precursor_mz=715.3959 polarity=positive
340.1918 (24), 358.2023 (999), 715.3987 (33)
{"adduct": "[2M+H]+", "neutral_mass": "357.1940", "formula": "C21H27NO4", "groups": "ester, amide, alcohol, methoxy, benzene ring", "smiles": "COC(=O)c1ccc(CNC(=O)CC23CC4CC(CC(O)(C4)C2)C3)cc1", "instrument": "Bruker timsTOF Pro 2", "collision_energy": "20 eV", "ccs": "265.0"}
